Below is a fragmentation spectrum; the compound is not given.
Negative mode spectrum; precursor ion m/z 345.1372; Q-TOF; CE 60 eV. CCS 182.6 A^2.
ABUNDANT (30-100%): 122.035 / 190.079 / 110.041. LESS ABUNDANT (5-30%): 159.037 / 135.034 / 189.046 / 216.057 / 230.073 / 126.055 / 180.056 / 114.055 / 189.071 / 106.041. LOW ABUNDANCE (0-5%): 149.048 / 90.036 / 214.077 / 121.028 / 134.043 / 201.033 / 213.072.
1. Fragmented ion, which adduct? [M-H]-
2. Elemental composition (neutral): C17H19FN4O3
3. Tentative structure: c1c(C)nn(-c2ccc(F)cc2)c1NC(=O)CN1CCCC1C(=O)O
